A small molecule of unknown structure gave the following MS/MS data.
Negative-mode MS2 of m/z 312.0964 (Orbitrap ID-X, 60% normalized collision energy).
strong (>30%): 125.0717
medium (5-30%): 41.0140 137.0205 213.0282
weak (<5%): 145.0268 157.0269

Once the [M-H]- adduct is accounted for, M = 312.0964 + 1.0073 = 313.1037 Da.
Within 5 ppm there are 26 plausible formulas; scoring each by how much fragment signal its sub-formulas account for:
C12H11N9O2 +0.3 ppm, 92%
C14H14F3N3O2 -0.4 ppm, 100%
C9H20N3O7P -0.7 ppm, 100%
C10H20ClN3O6 -1.2 ppm, 98%
C11H15N5O6 +4.6 ppm, 96%
Product-ion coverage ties C14H14F3N3O2 with C9H20N3O7P; formula assigned as C14H14F3N3O2 (-0.4 ppm, RDBE 8).
Subformula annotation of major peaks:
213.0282 C9H4F3N2O-, loss of C5H9NO
41.0140 CHN2-, loss of C13H12F3NO2
Substructures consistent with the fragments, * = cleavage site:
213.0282 *c1nnc(-c2ccc(C(F)(F)F)cc2)o1
Confirmed: FC(F)(F)c1ccc(-c2nnc(NC(=O)CCCC)o2)cc1 (C14H14F3N3O2).
